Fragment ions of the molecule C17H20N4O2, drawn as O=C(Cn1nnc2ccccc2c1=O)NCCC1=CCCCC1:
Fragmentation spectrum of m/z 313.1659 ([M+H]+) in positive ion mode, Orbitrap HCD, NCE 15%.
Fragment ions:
**30-100%** 67.0541	109.1011	124.1119	132.0443	149.0708	177.0658
**5-30%** 161.0708	285.1598
